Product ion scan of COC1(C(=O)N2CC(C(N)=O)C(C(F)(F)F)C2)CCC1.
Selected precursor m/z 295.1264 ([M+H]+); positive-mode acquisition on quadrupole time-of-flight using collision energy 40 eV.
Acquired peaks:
above 30% of base peak: m/z 85.0657 [C5H9O+], 166.0481 [C6H7F3NO+]
5-30%: m/z 136.0371 [C5H5F3N+], 138.0530 [C5H7F3N+], 150.0916 [C9H12NO+], 218.0792 [C10H11F3NO+], 219.0868 [C10H12F3NO+], 263.1019 [C11H14F3N2O2+]
